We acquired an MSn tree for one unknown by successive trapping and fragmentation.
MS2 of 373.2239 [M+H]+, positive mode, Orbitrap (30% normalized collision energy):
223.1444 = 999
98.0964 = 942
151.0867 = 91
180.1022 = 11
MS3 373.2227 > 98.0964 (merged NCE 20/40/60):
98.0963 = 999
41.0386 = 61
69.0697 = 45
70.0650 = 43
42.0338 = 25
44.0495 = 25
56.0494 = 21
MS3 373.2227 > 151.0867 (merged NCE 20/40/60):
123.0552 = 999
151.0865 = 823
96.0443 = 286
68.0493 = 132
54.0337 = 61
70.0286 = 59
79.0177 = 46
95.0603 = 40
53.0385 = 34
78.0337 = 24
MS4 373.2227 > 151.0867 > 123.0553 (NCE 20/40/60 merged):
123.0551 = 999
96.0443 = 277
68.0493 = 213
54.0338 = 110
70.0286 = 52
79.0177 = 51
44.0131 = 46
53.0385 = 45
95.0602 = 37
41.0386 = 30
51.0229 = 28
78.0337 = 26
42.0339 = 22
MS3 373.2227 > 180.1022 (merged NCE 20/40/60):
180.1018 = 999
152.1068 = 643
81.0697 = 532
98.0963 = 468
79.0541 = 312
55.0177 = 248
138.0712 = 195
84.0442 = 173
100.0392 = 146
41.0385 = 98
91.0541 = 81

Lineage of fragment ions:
C20H29N4O3+ -(C14H17N3O3)-> C6H12N+
C20H29N4O3+ -(C12H18N2O2)-> C8H11N2O+ -(C2H4)-> C6H7N2O+
C20H29N4O3+ -(C10H15N3O)-> C10H14NO2+
formula: C20H28N4O3
smiles: CN1CC(C(=O)N2CCC(COc3cc(C4CCC4)ncn3)CC2)CC1=O
